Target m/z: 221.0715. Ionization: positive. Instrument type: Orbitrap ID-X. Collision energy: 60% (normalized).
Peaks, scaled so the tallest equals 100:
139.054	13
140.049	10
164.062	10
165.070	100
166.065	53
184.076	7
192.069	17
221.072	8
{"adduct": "[M+H]+", "neutral_mass": "220.0637", "precursor_ion": "C14H9N2O+", "formula": "C14H8N2O", "class": "Benzenoids > Anthracenes", "groups": "ketone, benzene ring, pyrazole", "smiles": "O=C1c2ccccc2-c2n[nH]c3cccc1c23"}
